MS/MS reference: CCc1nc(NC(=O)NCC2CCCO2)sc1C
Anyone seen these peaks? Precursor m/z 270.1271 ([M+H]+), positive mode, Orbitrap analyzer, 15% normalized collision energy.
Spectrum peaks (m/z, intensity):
85.0648,"2" 102.0913,"100" 143.0638,"10" 169.0431,"64" 270.1274,"26"
